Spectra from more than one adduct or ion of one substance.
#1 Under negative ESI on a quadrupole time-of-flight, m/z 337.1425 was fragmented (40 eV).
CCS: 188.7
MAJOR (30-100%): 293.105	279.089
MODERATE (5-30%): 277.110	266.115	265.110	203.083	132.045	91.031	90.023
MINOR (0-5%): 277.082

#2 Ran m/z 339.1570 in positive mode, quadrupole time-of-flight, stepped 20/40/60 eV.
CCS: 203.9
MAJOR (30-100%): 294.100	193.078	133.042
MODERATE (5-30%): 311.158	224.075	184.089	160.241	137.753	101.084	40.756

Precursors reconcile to 338.1498 from 337.1425 as [M-H]-; 338.1497 from 339.1570 as [M+H]+.
Based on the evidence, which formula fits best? C17H18N6O2
Major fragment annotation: from the [M-H]- precursor, 279.089 C15H11N4O2-, 203.083 C11H11N2O2-, 132.045 C8H6NO-
Structural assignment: CCNC(=O)c1ccc(C)c(NC(=O)c2cnc3c(c2)nnn3C)c1
